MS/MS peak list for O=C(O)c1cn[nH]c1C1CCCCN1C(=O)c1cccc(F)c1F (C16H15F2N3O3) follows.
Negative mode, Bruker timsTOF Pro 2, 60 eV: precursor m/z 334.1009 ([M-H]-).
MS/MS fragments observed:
intense (>30%): 93.0147, 113.0209
moderate (5-30%): 73.0088, 106.0539, 133.0340, 134.0410, 141.0460
faint (<5%): 201.0464
